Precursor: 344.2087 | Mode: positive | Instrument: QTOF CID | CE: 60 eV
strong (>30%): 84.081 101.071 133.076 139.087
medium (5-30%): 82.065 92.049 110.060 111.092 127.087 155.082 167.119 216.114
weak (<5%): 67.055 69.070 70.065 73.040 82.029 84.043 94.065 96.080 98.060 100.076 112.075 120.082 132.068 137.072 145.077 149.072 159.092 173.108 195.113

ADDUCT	[M+H]+
FORMULA	C18H25N5O2
SMILES	C(=O)(NCCCn1c(C)nc2ccccc21)NC1CCCCNC1=O
NAME	3-[3-(2-methyl-1H-1,3-benzodiazol-1-yl)propyl]-1-(2-oxoazepan-3-yl)urea
